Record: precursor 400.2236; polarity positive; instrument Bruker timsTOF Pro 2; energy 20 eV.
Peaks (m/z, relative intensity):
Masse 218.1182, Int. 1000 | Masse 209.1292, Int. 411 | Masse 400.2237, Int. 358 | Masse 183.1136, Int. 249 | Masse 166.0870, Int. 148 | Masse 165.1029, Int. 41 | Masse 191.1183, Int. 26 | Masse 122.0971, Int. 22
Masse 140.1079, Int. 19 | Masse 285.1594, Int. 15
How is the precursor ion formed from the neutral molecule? [M+H]+
Determine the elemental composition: C22H29N3O4
Identify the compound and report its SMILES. CC(NC(=O)N1CC2CC3CC2C1C3O)c1ccc(OCC(=O)NC2CC2)cc1
